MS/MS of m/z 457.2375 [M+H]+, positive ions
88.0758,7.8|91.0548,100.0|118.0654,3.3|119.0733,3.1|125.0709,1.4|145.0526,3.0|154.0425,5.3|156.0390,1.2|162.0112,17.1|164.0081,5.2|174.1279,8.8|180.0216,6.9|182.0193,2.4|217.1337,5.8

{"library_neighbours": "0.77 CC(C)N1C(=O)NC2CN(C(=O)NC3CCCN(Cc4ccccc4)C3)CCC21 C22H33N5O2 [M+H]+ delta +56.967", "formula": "C25H33ClN4O2", "fragments": "174.1279 C12H16N+; 162.0112 C9H5ClN+; 91.0548 C7H7+", "diagnostic_ions": "91.0548 = benzyl/tropylium", "smiles": "c1ccccc1CN1CCC(NC(=O)NCC(c2ccccc2Cl)N2CCOCC2)CC1", "name": "3-(1-benzylpiperidin-4-yl)-1-[2-(2-chlorophenyl)-2-(morpholin-4-yl)ethyl]urea", "instrument": "Bruker timsTOF Pro 2", "collision_energy": "60 eV", "ccs": "209.2"}
